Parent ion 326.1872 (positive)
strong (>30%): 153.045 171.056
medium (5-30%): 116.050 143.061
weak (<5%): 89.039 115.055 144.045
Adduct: [M+H]+
Formula: C19H23N3O2
Fragments: 171.056 C10H7N2O+, 153.045 C10H5N2+, 116.050 C8H6N+
Smiles: O=C(c1ccccc1-c1cn[nH]c1)N1CCOCC(C2CCC2)C1
Instrument: Bruker timsTOF Pro 2
Collision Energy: 40 eV
Ccs: 175.2
